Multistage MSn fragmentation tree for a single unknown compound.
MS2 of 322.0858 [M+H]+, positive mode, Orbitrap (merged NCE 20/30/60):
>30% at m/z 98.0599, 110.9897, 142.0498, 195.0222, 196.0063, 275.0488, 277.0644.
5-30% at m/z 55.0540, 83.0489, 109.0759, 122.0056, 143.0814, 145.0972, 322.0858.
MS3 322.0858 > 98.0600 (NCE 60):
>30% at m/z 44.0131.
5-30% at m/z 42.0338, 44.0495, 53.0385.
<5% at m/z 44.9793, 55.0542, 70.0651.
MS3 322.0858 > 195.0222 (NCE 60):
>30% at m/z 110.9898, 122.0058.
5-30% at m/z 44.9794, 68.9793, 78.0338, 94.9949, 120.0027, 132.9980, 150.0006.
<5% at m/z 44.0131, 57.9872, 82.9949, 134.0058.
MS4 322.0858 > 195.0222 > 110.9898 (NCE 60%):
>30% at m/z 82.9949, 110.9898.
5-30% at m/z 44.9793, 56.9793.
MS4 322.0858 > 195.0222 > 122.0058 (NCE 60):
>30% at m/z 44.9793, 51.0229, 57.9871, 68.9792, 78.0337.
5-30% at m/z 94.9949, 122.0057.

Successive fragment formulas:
C14H16N3O4S+ -(C9H8N2O3S)-> C5H8NO+
C14H16N3O4S+ -(C6H9NO2)-> C8H7N2O2S+ -(C2H3NO2)-> C6H4NS+
Which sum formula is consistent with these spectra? C14H15N3O4S. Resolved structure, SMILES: NC(=O)C1(O)CCN(C(=O)c2cc(-c3cccs3)on2)CC1.
